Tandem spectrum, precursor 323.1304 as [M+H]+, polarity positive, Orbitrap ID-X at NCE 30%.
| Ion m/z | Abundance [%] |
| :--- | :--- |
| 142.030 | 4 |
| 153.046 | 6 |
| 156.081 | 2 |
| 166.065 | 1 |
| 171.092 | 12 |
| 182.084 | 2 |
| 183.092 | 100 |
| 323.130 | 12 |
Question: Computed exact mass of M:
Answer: 322.1230
Question: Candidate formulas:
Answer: C18H15FN4O (+0.4 ppm), C10H16F6N4O (+0.9 ppm), C12H20ClF5N2 (-1.2 ppm), C10H19FN6O3S (+2.4 ppm); 25 CHNOPSFCl formulas within 5 ppm
Question: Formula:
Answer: C18H15FN4O
Question: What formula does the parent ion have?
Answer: C18H16FN4O+
Question: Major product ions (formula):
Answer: 183.092 C12H11N2+, 171.092 C11H11N2+, 153.046 C7H6FN2O+
Question: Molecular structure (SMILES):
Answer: O=C(c1ccc(F)cn1)N1CCc2c(cnn2-c2ccccc2)C1
